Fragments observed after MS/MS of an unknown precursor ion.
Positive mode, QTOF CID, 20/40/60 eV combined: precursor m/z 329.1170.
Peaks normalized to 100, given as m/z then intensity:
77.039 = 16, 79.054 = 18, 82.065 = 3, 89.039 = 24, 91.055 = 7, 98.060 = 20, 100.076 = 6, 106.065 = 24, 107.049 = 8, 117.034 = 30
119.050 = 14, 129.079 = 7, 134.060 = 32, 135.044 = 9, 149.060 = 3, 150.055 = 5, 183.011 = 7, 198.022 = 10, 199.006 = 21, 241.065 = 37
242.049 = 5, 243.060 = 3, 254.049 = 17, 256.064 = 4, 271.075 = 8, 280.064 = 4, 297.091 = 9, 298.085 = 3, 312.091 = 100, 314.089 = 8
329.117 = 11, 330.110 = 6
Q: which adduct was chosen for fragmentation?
[M+H]+
Exact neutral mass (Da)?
328.1093
Which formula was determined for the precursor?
C14H21N2O5S+
What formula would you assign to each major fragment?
312.091 C14H18NO5S+, 241.065 C10H13N2O3S+, 134.060 C8H8NO+
Interpret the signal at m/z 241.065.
C10H13N2O3S+
Parent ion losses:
H3N (ammonia) to 312.091, C4H8O2 (C4H8O2) to 241.065
Any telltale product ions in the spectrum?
77.039 = phenyl
Give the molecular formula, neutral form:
C14H20N2O5S
SMILES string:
COCC1CN(S(=O)(=O)c2ccc(C)c(C(N)=O)c2)CCO1
